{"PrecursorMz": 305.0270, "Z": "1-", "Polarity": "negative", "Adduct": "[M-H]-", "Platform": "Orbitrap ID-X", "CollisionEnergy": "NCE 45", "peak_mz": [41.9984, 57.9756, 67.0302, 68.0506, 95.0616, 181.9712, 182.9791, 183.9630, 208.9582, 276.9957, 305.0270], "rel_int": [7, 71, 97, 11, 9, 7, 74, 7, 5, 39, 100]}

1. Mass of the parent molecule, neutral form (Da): 306.0342
2. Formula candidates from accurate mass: C13H11ClN4OS (+0.2 ppm), C10H14N2O5S2 (-0.4 ppm), C8H14ClF2N2O4P (-1.6 ppm), C11H13ClFN2O3P (+2.1 ppm); 38 CHNOPSFCl formulas within 5 ppm
3. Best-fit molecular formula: C13H11ClN4OS
4. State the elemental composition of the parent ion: C13H10ClN4OS-
5. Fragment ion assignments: 276.9957 C11H6ClN4OS-, 182.9791 C7H4ClN2S-, 67.0302 C3H3N2-
6. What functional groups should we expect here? amide; benzene ring; pyrazole; thiazole; aryl chloride
7. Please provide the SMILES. CCn1nccc1C(=O)Nc1nc2c(Cl)cccc2s1
